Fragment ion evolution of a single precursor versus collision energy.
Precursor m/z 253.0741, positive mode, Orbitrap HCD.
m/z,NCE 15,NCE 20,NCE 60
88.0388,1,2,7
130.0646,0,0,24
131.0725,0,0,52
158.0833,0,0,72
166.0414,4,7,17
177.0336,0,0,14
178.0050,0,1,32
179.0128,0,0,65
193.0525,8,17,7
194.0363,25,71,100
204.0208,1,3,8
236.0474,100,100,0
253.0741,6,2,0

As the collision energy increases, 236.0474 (C12H11ClNO2+) gives way to 194.0363 (C10H9ClNO+) as the dominant ion.
Adduct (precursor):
[M+H]+
Peak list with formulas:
236.0474 C12H11ClNO2+; 194.0363 C10H9ClNO+; 193.0525 C10H10ClN2+; 177.0336 C10H8ClN+; 166.0414 C9H9ClN+; 158.0833 C10H10N2+; 131.0725 C9H9N+; 130.0646 C9H8N+
Anyone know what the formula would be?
C12H13ClN2O2
Structure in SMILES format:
COC(=O)C(N)Cc1c[nH]c2c(Cl)cccc12
